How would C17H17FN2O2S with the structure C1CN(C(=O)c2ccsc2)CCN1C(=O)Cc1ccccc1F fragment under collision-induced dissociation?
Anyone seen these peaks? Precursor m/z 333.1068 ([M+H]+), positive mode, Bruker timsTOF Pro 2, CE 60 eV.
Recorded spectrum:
(112.986 4)
(110.991 100)
(109.046 48) C7H6F+
(83.030 6)
(82.995 19) C4H3S+
